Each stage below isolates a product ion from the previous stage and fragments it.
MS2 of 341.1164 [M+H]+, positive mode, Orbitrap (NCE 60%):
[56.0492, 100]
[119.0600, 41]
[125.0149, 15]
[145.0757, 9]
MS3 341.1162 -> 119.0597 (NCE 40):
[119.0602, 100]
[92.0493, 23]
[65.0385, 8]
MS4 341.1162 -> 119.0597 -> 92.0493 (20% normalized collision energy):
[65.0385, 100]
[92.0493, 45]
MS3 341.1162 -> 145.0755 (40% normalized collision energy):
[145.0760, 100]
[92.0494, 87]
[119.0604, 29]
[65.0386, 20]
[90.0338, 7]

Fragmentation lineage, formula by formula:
C18H18ClN4O+ -(C11H11ClN2O)-> C7H7N2+ -(CHN)-> C6H6N+
C18H18ClN4O+ -(C9H9ClN2O)-> C9H9N2+
{"formula": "C18H17ClN4O", "smiles": "O=C(NCc1ccc(Cl)cc1)N1CC(n2cnc3ccccc32)C1"}
